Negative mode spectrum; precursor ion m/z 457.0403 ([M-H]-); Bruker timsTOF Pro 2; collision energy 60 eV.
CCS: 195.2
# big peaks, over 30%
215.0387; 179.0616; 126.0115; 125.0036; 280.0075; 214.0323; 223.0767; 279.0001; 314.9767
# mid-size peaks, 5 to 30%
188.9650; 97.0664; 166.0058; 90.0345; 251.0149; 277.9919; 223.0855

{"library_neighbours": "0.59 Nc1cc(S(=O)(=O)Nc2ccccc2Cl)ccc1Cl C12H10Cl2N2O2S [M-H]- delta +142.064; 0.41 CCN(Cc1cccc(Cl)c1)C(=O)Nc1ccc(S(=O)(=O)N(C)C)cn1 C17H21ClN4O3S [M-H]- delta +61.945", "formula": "C19H20Cl2N2O5S", "fragments": "314.9767 C12H9Cl2N2O2S-; 279.0001 C12H8ClN2O2S-; 166.0058 C8H5ClNO-; 126.0115 C6H5ClN-; 97.0664 C6H9O-; 90.0345 C6H4N-", "smiles": "CC(C)(CC(=O)O)CC(=O)Nc1ccc(Cl)c(S(=O)(=O)Nc2cccc(Cl)c2)c1", "name": "4-({4-chloro-3-[(3-chlorophenyl)sulfamoyl]phenyl}carbamoyl)-3,3-dimethylbutanoic acid"}
